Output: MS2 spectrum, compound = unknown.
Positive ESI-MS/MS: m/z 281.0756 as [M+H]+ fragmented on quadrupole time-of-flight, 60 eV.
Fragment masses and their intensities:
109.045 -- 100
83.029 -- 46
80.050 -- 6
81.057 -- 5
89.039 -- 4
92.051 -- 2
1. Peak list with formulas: 109.045 C7H6F+, 89.039 C7H5+, 80.050 C5H6N+
2. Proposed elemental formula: C13H13FN2O2S
3. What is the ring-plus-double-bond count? 8
4. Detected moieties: aniline nitrogen, sulfonamide, benzene ring, pyridine, aryl fluoride
5. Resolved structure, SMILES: Cc1cccc(NS(=O)(=O)Cc2cccc(F)c2)n1
